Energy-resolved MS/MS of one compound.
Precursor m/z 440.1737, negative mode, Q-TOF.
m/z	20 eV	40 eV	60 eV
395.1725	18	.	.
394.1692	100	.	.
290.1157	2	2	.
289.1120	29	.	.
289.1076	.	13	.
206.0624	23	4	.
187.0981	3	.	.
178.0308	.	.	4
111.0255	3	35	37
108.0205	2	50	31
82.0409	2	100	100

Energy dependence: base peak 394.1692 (C21H21FN5O2-) at low CE -> 82.0409 (C3H4N3-) at high CE.
{"adduct": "[M+HCOO]-", "fragments": "394.1692 C21H21FN5O2-, 289.1120 C14H14FN4O2-, 206.0624 C11H9FNO2-, 111.0255 C6H4FO-, 108.0205 C4H2N3O-, 82.0409 C3H4N3-", "formula": "C21H22FN5O2", "smiles": "O=C(Nc1ccn(CCc2ccncc2)n1)NC1CCCOc2cc(F)ccc21", "name": "1-(8-fluoro-2,3,4,5-tetrahydro-1-benzoxepin-5-yl)-3-{1-[2-(pyridin-4-yl)ethyl]-1H-pyrazol-3-yl}urea"}
